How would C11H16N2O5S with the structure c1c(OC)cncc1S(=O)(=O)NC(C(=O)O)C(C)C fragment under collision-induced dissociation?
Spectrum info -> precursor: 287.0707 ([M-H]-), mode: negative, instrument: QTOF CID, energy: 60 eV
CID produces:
(77.966,31); (79.981,29); (80.038,26); (81.022,52); (93.022,1000); (108.041,469); (109.017,51); (171.995,76)
